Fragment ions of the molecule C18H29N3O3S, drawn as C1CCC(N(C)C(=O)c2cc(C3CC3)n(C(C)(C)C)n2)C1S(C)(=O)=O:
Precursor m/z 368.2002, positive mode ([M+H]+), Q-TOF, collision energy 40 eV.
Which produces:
{"mz": [77.039, 98.097, 135.056, 178.090, 180.087, 312.138],
 "intensity": [3.6, 3.5, 79.8, 100.0, 5.6, 2.0],
 "assignment": ["C6H5+", "C6H12N+", "C7H7N2O+", "C7H16NO2S+", "", "C14H22N3O3S+"]}
